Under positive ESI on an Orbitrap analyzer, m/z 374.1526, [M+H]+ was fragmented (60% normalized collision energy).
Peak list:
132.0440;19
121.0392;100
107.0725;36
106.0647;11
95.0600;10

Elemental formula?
C19H23N3O3S
Give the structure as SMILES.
O=C(Nc1cccnc1)Nc1cccc(CS(=O)(=O)C2CCCCC2)c1
